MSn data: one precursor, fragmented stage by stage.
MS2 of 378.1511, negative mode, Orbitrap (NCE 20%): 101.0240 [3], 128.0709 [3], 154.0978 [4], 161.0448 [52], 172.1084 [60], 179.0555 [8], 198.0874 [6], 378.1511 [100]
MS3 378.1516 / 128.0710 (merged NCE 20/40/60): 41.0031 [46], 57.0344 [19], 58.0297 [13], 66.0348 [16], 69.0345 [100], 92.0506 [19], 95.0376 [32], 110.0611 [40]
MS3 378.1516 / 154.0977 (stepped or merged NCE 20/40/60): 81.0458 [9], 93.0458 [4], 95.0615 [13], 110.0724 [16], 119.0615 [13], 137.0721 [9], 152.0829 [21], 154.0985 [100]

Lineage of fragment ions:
C14H24N3O9-, minus C8H14N2O7 gives C6H10NO2-
C14H24N3O9-, minus C7H12O8 gives C7H12N3O-
{"adduct": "[M-H]-", "formula": "C14H25N3O9", "class": "Organic oxygen compounds > Organooxygen compounds > Carbohydrates and carbohydrate conjugates", "name": "Kasuminl", "smiles": "CC1OC(OC2C(O)C(O)C(O)C(O)C2O)C(N)CC1N=C(N)C(=O)O"}
